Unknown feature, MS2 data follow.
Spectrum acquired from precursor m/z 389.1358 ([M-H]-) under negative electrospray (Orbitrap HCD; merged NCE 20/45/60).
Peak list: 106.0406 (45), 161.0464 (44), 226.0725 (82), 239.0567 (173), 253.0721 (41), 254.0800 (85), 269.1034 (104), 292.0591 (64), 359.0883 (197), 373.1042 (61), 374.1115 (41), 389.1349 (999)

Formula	C20H18N6O3
Smiles	COc1ccc(-c2cc3nccn3c(Nc3ncccc3C(N)=O)n2)cc1OC
Name	BAY 61-3606
